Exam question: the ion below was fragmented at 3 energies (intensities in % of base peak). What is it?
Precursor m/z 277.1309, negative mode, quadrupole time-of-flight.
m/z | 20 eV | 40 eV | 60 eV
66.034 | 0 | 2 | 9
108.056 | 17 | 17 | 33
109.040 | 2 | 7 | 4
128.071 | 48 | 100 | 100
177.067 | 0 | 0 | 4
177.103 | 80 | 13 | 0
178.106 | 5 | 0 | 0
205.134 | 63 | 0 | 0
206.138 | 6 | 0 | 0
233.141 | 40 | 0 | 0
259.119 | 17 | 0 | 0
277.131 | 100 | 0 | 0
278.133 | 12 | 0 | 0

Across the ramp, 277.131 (C13H17N4O3-) is the base peak at the low end and 128.071 (C6H10NO2-) at the high end.
Q: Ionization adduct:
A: [M-H]-
Q: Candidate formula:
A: C13H18N4O3
Q: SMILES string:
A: O=C(O)C1CCCCN1C(=O)Cn1cc(C2CC2)nn1
